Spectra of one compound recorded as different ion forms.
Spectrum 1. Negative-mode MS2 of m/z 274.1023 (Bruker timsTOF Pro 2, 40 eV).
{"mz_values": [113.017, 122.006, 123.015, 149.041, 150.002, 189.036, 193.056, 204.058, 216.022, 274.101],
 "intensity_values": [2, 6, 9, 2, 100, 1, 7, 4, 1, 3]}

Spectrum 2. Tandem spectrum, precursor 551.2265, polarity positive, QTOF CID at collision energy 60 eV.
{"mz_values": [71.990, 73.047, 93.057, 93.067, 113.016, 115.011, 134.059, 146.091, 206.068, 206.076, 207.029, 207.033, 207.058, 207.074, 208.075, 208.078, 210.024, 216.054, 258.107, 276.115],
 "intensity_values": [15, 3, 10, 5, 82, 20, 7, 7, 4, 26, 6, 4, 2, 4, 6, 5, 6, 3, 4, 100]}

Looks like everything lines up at 275.1096 from 274.1023 as [M-H]-, 275.1096 from 551.2265 as [2M+H]+ neutral.
Formula	C14H17N3OS
Fragments	from the [M-H]- precursor, 204.058 C10H10N3S-, 193.056 C10H11NOS-, 150.002 C7H4NOS-, 123.015 C6H5NS-, 122.006 C6H4NS-
Smiles	CC(C)C(=O)Nc1ccc(Sc2nccn2C)cc1
